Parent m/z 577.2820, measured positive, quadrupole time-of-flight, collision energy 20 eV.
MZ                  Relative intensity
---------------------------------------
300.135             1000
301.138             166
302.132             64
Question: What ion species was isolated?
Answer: [2M+Na]+
Question: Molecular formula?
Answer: C11H23N3O3S
Question: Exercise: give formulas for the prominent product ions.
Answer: 300.135 C11H23N3NaO3S+
